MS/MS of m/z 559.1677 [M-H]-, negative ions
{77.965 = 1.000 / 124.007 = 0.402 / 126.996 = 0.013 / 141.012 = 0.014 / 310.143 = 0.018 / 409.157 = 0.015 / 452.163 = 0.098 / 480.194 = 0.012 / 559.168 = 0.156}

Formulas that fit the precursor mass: C26H32N4O6S2 (-2.4 ppm), C35H26F2N2OS (+2.8 ppm), C21H38ClN2O9PS (+4.6 ppm), C32H24F4N2O3 (+4.8 ppm); 332 CHNOPSFCl formulas within 5 ppm. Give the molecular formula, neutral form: C26H32N4O6S2. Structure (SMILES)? CCNS(=O)(=O)NC(=O)c1csc(CN(CCCc2ccccc2)C(=O)c2cc(OC)c(C)c(OC)c2)n1. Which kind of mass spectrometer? Orbitrap ID-X. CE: NCE 30%.
